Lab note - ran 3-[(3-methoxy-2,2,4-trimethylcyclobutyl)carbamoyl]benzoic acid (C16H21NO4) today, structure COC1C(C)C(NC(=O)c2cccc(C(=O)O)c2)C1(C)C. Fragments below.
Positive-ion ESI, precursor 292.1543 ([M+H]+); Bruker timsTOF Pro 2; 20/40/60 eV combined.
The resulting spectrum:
149.0239 100
95.0860 32
121.0287 25
260.1289 19
127.1121 7
292.1546 6
166.0509 4
93.0704 3
